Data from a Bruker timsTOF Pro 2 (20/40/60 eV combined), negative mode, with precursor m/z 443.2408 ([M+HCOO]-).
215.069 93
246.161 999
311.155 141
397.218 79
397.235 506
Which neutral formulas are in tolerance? C21H30N6O2 (-1.1 ppm), C13H32ClFN10O (-1.8 ppm), C20H34N2O6 (+2.3 ppm), C18H34N6O2S (-9.5 ppm); 52 CHNOPSFCl formulas within 10 ppm. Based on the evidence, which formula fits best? C21H30N6O2. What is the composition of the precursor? C22H31N6O4-. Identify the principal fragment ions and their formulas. 397.235 C21H29N6O2-; 246.161 C14H20N3O-. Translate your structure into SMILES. CN1CCCC(N(C)C(=O)c2ccc(NC(=O)c3cn(C(C)(C)C)nn3)cc2)C1. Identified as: 1-tert-butyl-N-{4-[methyl(1-methylpiperidin-3-yl)carbamoyl]phenyl}-1H-1,2,3-triazole-4-carboxamide.
